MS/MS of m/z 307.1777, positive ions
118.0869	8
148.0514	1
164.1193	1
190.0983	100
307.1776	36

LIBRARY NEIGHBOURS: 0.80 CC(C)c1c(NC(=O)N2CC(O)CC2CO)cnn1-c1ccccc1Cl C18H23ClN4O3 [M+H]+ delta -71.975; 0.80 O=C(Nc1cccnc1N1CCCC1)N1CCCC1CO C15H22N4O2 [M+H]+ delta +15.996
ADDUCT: [M+H]+
NEUTRAL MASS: 306.1692
FORMULA: C15H22N4O3
PRECURSOR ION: C15H23N4O3+
FRAGMENTS: 190.0983 C10H12N3O+, 118.0869 C5H12NO2+
SMILES: O=C(Nc1cccnc1N1CCCC1)N1CC(O)CC1CO
NAME: 4-hydroxy-2-(hydroxymethyl)-N-[2-(pyrrolidin-1-yl)pyridin-3-yl]pyrrolidine-1-carboxamide
INSTRUMENT: Bruker timsTOF Pro 2
COLLISION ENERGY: 20 eV
